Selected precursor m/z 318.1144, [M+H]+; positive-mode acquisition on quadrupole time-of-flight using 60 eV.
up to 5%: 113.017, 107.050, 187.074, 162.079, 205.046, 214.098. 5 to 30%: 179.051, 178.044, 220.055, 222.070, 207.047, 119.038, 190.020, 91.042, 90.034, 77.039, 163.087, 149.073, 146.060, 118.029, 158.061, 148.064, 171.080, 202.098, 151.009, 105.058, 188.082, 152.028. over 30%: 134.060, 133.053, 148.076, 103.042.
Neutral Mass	317.1059
Precursor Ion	C13H16N7OS+
Fragments	222.070 C10H12N3OS+; 220.055 C10H10N3OS+; 188.082 C10H10N3O+; 178.044 C8H8N3S+; 113.017 C4H5N2S+; 107.050 C7H7O+; 77.039 C6H5+
Diagnostic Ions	77.039 = phenyl
Formula	C13H15N7OS
Rdbe	10
Groups	methoxy; thioether; benzene ring
Smiles	COc1ccc(-c2nnc(SCc3nnn(C)n3)n2C)cc1
